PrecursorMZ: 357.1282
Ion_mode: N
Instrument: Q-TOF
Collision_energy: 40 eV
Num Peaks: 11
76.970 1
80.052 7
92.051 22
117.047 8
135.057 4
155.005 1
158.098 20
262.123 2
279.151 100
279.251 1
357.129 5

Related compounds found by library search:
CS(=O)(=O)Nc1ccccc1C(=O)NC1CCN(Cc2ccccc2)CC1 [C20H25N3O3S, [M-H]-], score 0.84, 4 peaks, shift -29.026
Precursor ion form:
[M-H]-
What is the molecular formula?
C19H22N2O3S
What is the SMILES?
CC1(C)CC(NC(=O)c2ccccc2NS(C)(=O)=O)c2ccccc21
